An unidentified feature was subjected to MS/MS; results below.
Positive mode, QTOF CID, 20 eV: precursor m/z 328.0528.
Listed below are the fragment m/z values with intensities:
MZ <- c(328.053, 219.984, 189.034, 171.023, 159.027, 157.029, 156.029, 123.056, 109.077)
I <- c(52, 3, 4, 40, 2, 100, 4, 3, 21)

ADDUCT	[M+H]+
FORMULA	C13H14ClN3O3S
SMILES	COc1cc(NS(=O)(=O)c2cnc3n2CCC3)ccc1Cl
